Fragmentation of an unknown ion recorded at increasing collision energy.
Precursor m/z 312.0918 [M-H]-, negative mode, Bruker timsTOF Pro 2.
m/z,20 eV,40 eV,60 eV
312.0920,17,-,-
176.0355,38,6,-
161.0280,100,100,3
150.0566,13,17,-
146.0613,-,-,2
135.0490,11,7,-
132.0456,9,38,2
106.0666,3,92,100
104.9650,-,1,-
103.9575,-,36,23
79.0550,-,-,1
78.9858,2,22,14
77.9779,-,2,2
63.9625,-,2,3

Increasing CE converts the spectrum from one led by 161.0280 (C6H9O3S-) to one led by 106.0666 (C7H8N-).
- Best-fit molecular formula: C14H19NO5S
- Molecular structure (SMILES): Cc1cc(NC(=O)CS(=O)(=O)C(C)(C)C)ccc1C(=O)O
